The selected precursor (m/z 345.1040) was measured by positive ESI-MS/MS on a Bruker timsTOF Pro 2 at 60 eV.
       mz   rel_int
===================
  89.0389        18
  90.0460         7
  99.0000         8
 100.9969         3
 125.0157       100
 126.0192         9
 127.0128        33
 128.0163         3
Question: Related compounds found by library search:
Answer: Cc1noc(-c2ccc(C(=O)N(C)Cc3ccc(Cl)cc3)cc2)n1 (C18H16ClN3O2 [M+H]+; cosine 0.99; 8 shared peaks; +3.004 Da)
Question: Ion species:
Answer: [M+H]+
Question: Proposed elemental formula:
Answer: C15H21ClN2O3S
Question: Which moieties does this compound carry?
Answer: amide, sulfonamide, benzene ring, aryl chloride
Question: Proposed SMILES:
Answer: CNS(=O)(=O)CC(=O)N(Cc1ccccc1Cl)C1CCCC1
